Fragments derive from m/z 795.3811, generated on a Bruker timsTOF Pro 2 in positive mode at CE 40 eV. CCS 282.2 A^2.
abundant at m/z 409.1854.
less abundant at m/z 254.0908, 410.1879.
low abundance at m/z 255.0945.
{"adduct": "[2M+Na]+", "precursor_ion": "C40H52N8NaO8+", "fragments": "254.0908 C12H13N3NaO2+", "formula": "C20H26N4O4", "name": "3-{2-[5-methyl-1-(4-methylphenyl)-1H-1,2,3-triazol-4-yl]-N-(oxan-4-yl)acetamido}propanoic acid", "smiles": "Cc1ccc(-n2nnc(CC(=O)N(CCC(=O)O)C3CCOCC3)c2C)cc1"}
